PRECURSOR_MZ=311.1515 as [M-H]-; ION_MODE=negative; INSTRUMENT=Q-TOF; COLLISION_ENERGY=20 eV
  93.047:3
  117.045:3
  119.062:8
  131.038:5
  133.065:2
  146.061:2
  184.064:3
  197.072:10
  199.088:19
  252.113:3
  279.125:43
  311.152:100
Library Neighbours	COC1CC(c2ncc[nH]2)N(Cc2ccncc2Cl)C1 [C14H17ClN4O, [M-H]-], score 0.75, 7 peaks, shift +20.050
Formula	C17H20N4O2
Precursor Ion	C17H19N4O2-
Fragments	279.125 C16H15N4O-, 199.088 C12H11N2O-, 197.072 C12H9N2O-, 184.064 C11H8N2O-, 119.062 C7H7N2-
Smiles	COc1cc(CN2CC(OC)CC2c2ncc[nH]2)ccc1C#N
Name	4-{[(4R)-2-(1H-imidazol-2-yl)-4-methoxypyrrolidin-1-yl]methyl}-2-methoxybenzonitrile
